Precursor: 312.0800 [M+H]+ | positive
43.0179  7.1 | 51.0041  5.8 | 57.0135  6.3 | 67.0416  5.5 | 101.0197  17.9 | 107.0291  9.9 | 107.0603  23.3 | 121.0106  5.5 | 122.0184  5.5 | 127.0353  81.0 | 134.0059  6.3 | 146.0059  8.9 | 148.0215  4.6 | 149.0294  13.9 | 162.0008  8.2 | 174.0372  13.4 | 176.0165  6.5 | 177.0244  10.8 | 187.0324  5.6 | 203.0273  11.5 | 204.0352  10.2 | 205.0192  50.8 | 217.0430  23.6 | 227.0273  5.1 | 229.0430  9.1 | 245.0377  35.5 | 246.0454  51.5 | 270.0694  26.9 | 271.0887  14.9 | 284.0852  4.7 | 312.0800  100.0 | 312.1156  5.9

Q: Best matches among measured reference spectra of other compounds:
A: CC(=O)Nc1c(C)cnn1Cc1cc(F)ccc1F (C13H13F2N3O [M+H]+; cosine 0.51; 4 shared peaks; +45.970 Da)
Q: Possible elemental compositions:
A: C16H13N3O2S (-0.4 ppm), C15H15ClFNO3 (+0.9 ppm), C9H18F4NO2PS (-1.5 ppm); 30 CHNOPSFCl formulas within 5 ppm
Q: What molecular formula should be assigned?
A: C16H13N3O2S
Q: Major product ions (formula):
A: 270.0694 C14H12N3OS+, 246.0454 C12H10N2O2S+, 245.0377 C12H9N2O2S+, 229.0430 C12H9N2OS+, 217.0430 C11H9N2OS+, 204.0352 C10H8N2OS+, 203.0273 C10H7N2OS+, 187.0324 C10H7N2S+
Q: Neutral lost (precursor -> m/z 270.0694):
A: C2H2O
Q: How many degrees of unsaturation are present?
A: 12
Q: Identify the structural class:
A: Thienopyrimidines
Q: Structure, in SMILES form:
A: Cc1ccc(-c2csc3nc(C)n(-n4cccc4)c(=O)c23)o1
Q: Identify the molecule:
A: 2-methyl-5-(5-methyl-2-furanyl)-3-(1-pyrrolyl)-4-thieno[2,3-d]pyrimidinone
Q: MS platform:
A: Orbitrap ID-X, MSn scans merged into one pseudo-MS2
Q: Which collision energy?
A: NCE 20/30/40/60 merged
